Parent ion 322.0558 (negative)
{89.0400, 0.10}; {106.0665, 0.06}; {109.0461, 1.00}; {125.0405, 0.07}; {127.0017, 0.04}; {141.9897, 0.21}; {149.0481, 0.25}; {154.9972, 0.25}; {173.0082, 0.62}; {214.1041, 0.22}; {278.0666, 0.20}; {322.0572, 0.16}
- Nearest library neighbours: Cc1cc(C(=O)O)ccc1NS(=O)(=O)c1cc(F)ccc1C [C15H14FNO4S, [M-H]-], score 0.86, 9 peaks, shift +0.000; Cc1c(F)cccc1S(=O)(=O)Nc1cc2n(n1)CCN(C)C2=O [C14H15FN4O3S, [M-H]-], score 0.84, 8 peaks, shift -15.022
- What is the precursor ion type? [M-H]-
- Formula: C15H14FNO4S
- Which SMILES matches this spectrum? Cc1cc(C(=O)O)ccc1NS(=O)(=O)c1cccc(F)c1C
- MS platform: Bruker timsTOF Pro 2
- Which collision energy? 40 eV
- Collision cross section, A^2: 169.5
